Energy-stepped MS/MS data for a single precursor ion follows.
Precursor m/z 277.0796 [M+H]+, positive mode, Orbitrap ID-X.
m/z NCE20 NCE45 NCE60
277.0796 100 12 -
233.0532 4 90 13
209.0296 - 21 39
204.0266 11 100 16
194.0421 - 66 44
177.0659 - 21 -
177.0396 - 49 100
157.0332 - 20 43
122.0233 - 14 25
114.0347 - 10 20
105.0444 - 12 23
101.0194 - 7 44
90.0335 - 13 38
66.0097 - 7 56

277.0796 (C11H12F3N2O3+) is most intense at low collision energy but is overtaken by 177.0396 (C7H6F3NO+) at high collision energy.
Interpreted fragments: 233.0532 C9H8F3N2O2+, 204.0266 C8H5F3NO2+, 177.0659 C9H9N2O2+, 177.0396 C7H6F3NO+, 157.0332 C7H5F2NO+, 122.0233 C6H4NO2+, 105.0444 C6H5N2+, 90.0335 C6H4N+
Determine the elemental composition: C11H11F3N2O3
Compound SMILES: O=C(c1ccnc(OCC(F)(F)F)c1)N1CC(O)C1
